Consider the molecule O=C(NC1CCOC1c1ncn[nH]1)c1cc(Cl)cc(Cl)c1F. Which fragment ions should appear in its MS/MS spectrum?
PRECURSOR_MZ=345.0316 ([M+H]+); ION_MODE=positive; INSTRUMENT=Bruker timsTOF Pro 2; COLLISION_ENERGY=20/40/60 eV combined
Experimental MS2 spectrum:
strong (>30%): 162.9519 190.9467 345.0316
medium (5-30%): 110.0719 138.0668 190.9590 309.0103 327.0206
weak (<5%): 70.0407 120.0566 127.9829 137.0831 142.9455 275.9987 315.0211
